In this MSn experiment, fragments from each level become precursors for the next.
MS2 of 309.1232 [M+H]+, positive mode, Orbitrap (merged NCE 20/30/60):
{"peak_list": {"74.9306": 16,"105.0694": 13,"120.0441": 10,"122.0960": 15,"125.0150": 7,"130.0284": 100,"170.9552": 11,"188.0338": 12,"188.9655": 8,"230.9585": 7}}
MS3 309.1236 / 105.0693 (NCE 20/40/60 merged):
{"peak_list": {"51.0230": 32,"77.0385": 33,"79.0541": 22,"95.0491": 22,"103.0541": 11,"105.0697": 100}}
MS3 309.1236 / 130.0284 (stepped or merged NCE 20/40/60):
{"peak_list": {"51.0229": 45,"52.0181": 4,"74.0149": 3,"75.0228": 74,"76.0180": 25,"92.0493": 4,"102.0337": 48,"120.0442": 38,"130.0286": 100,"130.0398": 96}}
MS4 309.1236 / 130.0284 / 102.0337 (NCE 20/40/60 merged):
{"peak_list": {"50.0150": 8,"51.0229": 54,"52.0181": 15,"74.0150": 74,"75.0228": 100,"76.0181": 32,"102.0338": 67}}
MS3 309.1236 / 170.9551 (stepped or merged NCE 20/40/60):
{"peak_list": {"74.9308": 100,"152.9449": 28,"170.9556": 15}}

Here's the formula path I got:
C18H17N2O3+, minus C10H8N2O3 gives C8H9+
C18H17N2O3+, minus C10H13NO2 gives C8H4NO+, minus CO gives C7H4N+
formula	C18H16N2O3
smiles	c1ccccc1CCNC(=O)COC(=O)c1cccc(C#N)c1
name	2-oxo-2-(phenethylamino)ethyl 3-cyanobenzoate
